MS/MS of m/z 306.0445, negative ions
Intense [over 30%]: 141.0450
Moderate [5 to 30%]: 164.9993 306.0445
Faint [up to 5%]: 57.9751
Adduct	[M-H]-
Formula	C15H9N5OS
Precursor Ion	C15H8N5OS-
Smiles	c1(-c2c[nH]c3ccccc23)nn2c(-c3ccco3)nnc2s1
Instrument	Orbitrap ID-X
Collision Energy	NCE 30%
